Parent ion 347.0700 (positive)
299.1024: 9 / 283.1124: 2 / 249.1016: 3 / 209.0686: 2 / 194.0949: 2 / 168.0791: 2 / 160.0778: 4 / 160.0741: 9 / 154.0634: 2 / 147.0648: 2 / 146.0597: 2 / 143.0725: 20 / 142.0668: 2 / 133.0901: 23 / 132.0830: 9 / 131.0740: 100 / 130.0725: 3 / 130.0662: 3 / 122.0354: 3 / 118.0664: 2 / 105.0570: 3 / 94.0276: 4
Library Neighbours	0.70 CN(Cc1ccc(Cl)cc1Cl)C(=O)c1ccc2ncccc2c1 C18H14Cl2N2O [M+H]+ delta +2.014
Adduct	[M+H-NH3]+
Neutral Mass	363.0889
Formula	C16H17N3O5S
Fragments	160.0741 C10H10NO+; 143.0725 C10H9N+; 133.0901 C9H11N+; 131.0740 C9H9N+; 94.0276 C5H4NO+
Smiles	O=S(N)(=O)c1ccc2c(c1)CCN2CCOc1ccccc1[N+](=O)[O-]
Instrument	Bruker timsTOF Pro 2
Collision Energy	40 eV
Ccs	170.3
